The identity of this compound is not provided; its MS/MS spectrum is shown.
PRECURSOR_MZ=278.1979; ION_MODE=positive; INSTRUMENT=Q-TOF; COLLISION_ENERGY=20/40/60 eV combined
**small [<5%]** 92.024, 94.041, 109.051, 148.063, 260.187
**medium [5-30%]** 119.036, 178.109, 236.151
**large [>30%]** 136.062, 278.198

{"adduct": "[M+H]+", "precursor_ion": "C14H24N5O+", "fragments": "236.151 C11H18N5O+; 136.062 C5H6N5+; 119.036 C5H3N4+", "neutral_losses": "C3H6 (propene) to 236.151", "formula": "C14H23N5O", "groups": "alcohol, aniline nitrogen, imidazole, pyrimidine", "smiles": "OC(CC)(CC)Cn1cnc2c(NC(C)C)ncnc21"}
